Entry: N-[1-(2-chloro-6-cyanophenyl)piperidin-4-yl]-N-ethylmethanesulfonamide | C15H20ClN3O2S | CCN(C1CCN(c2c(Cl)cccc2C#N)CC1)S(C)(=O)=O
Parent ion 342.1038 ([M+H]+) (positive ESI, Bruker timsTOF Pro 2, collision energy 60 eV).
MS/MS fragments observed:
major:
138.011 163.007 165.022 167.073 183.092 203.038
moderate:
135.995 151.019 164.005 169.076 178.030 202.041
